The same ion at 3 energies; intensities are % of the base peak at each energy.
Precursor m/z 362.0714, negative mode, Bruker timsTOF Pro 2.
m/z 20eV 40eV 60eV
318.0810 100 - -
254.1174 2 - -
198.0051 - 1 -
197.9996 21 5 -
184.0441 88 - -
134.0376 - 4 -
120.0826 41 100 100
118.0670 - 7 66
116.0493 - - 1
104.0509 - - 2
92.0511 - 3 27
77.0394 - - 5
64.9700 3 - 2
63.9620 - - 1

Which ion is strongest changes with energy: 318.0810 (C16H16NO4S-) at the low end, 120.0826 (C8H10N-) at the high end.
1. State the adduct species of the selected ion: [M-H]-
2. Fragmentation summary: 318.0810 C16H16NO4S-, 184.0441 C8H10NO2S-, 120.0826 C8H10N-, 118.0670 C8H8N-, 92.0511 C6H6N-
3. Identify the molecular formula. C17H17NO6S
4. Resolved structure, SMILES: O=S(=O)(c1cc2c(c(C(=O)O)c1)OCCO2)N(CC)c1ccccc1
